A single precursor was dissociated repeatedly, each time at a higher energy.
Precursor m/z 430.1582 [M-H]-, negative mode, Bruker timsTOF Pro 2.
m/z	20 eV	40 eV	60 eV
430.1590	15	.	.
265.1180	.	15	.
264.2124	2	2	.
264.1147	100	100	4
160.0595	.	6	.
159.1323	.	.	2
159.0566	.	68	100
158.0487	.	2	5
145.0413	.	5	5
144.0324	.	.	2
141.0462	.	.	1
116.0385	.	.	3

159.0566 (C9H7N2O-) becomes the base peak at high energy, while 264.1147 (C16H14N3O-) holds that role at low energy.
FRAGMENTS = 264.1147 C16H14N3O-, 159.0566 C9H7N2O-
FORMULA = C25H22FN3O3
SMILES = COc1ccc(CC(=O)N(Cc2ccccc2)Cc2nc3ccccc3c(=O)[nH]2)cc1F
